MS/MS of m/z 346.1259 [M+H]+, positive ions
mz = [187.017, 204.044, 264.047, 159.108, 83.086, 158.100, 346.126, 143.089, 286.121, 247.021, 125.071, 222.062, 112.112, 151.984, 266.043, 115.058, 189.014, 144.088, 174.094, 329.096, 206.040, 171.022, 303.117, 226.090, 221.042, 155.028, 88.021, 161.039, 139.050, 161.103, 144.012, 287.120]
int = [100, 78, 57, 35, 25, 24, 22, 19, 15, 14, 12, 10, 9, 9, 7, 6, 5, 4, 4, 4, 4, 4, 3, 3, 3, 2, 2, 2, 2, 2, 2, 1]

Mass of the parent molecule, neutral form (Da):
345.1181
Candidate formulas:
C14H23N3O3S2 (+1.6 ppm), C12H28NO4PS2 (-3.2 ppm), C12H14F3N7O2 (+7.3 ppm); 69 CHNOPSFCl formulas within 10 ppm
Chemical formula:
C14H23N3O3S2
Annotate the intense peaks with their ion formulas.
286.121 C12H20N3O3S+, 264.047 C8H14N3O3S2+, 204.044 C6H10N3O3S+, 187.017 C6H7N2O3S+, 159.108 C8H17NS+, 158.100 C8H16NS+, 143.089 C8H15S+, 83.086 C6H11+
Top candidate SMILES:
c1(S(=O)(=O)N2CCSC(CC)(CC)C2)cc(C(N)=O)n(C)c1
Identified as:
4-[(2,2-diethylthiomorpholin-4-yl)sulfonyl]-1-methyl-1H-pyrrole-2-carboxamide
Instrument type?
Bruker timsTOF Pro 2
CE:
20 eV
CCS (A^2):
178.4
